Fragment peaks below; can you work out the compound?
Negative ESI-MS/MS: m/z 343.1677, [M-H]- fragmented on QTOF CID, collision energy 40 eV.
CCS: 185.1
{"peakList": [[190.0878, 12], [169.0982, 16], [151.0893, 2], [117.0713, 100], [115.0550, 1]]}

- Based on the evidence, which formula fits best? C19H24N2O4
- Equivalents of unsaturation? 9
- Proposed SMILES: O=C(O)C1CN(C(=O)CN2CCCCCC2=O)CC1c1ccccc1
